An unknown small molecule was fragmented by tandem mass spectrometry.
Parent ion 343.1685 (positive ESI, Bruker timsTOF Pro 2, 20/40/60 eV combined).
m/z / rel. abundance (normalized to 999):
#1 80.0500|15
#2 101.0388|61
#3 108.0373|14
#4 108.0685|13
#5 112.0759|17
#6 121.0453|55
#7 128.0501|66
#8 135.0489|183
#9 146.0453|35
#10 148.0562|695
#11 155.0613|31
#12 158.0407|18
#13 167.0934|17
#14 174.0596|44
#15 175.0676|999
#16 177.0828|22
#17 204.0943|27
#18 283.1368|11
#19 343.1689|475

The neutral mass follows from [M+H]+ as 343.1685 - 1.0073 = 342.1612 Da.
Of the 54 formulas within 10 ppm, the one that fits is C17H19FN6O (+2.3 ppm, RDBE 11).
Explaining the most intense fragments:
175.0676 C10H8FN2+, loss of C7H12N4O
174.0596 C10H7FN2+, loss of C7H13N4O
Explained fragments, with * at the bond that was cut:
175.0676 *Cc1ccnn1-c1ccc(F)cc1
174.0596 *Cc1ccnn1-c1ccc(F)cc1
Verdict: COC1CN(Cc2ccnn2-c2ccc(F)cc2)CC1c1c[nH]nn1 (formula C17H19FN6O).
